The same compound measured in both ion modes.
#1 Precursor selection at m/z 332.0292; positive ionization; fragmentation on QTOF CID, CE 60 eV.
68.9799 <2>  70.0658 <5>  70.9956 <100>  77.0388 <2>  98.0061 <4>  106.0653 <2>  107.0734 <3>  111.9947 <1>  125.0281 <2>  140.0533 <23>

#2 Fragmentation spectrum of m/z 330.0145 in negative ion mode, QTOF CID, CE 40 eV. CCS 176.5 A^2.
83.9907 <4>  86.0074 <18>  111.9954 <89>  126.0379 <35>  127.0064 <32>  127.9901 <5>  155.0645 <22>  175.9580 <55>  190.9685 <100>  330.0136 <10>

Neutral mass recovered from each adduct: 331.0219 from 332.0292 as [M+H]+, 331.0218 from 330.0145 as [M-H]-.
1. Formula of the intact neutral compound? C12H14ClN3O2S2
2. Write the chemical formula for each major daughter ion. from the [M+H]+ precursor, 140.0533 C7H10NS+, 98.0061 C4H4NS+
3. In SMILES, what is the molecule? c1(C(C)C)nc(CNS(=O)(=O)c2cncc(Cl)c2)cs1
